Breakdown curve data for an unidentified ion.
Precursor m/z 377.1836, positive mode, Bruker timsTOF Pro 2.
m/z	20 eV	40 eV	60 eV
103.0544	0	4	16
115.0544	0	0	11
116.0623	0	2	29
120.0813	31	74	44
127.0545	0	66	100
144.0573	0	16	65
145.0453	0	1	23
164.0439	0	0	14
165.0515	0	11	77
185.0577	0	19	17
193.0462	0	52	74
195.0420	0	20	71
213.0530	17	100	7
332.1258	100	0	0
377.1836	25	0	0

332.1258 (C19H17F3NO+) dominates at low energy and 127.0545 (C10H7+) at high energy.
1. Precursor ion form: [M+H]+
2. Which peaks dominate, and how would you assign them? 332.1258 C19H17F3NO+, 213.0530 C11H8F3O+, 195.0420 C11H6F3+, 193.0462 C11H7F2O+, 185.0577 C10H8F3+, 165.0515 C10H7F2+, 145.0453 C10H6F+, 144.0573 C10H8O+
3. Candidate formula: C21H23F3N2O
4. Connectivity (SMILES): CN(C)C(CNC(=O)C1CC1c1ccc(C(F)(F)F)cc1)c1ccccc1
